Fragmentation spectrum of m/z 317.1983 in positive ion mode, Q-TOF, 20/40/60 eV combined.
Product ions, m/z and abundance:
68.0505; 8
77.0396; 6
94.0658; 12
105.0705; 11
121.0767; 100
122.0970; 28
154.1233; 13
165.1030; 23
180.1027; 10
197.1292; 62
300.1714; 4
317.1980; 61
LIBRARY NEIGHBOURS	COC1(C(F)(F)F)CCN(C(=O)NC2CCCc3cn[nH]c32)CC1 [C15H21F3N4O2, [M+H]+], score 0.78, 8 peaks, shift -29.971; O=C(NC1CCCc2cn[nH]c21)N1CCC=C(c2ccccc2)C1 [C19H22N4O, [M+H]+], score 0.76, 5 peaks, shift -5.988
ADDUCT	[M+H]+
FORMULA	C17H24N4O2
FRAGMENTS	197.1292 C10H17N2O2+; 165.1030 C9H13N2O+; 154.1233 C9H16NO+; 122.0970 C8H12N+; 121.0767 C7H9N2+
SMILES	COC1C2CC3CN(C(=O)NC4CCCc5cn[nH]c54)C1C3C2
